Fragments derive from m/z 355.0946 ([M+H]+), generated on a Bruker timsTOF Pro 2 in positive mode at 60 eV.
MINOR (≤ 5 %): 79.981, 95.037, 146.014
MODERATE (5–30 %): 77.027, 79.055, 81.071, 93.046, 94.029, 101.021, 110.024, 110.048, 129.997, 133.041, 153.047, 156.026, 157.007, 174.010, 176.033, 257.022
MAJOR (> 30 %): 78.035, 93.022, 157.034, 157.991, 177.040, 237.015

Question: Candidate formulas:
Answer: C8H21ClFN4O6P (+0.6 ppm), C13H20FO8P (-1.9 ppm), C13H17F3N2O4S (+3.4 ppm), C14H8F2N10 (-8.0 ppm), C17H20Cl2N2O2 (-8.1 ppm); 126 CHNOPSFCl formulas within 10 ppm
Question: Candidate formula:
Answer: C13H17F3N2O4S
Question: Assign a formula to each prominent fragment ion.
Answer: 257.022 C7H8F3N2O3S+, 176.033 C7H5F3NO+, 156.026 C7H4F2NO+, 101.021 C2H4F3O+, 94.029 C5H4NO+
Question: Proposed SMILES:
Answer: FC(F)(F)COc1ccc(S(=O)(=O)NC2CCCCC2O)cn1
